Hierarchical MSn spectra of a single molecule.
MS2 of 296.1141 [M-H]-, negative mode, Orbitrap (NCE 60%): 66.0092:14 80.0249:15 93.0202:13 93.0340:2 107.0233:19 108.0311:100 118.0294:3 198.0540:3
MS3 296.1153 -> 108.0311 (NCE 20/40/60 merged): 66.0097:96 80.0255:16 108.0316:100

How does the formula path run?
C15H14N5O2- -(C12H12O2)-> C3H2N5-
formula	C15H15N5O2
smiles	CC1(C)CC(c2nc(-c3ncn[nH]3)no2)c2ccccc2O1
